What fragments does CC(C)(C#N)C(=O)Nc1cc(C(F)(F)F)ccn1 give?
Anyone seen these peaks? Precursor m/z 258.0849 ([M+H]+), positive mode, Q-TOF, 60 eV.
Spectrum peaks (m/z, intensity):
68.9953 → 43 (CF3+)
75.0047 → 291
99.0047 → 75
116.0310 → 58
119.0107 → 67
126.0154 → 974 (C6H2F2N+)
135.0297 → 83
146.0216 → 999 (C6H3F3N+)
CCS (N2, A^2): 156.7
